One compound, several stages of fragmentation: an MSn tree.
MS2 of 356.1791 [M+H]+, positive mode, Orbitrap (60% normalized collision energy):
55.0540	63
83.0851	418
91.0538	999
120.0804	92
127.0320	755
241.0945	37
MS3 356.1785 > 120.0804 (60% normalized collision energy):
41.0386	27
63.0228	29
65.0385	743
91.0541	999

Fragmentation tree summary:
C20H26N3OS+ -(C12H16N2OS)-> C8H10N+
FORMULA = C20H25N3OS
SMILES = O=C(Nc1nc2c(s1)CN(Cc1ccccc1)CC2)C1CCCCC1
NAME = N-{5-BENZYL-4H,5H,6H,7H-[1,3]THIAZOLO[5,4-C]PYRIDIN-2-YL}CYCLOHEXANECARBOXAMIDE
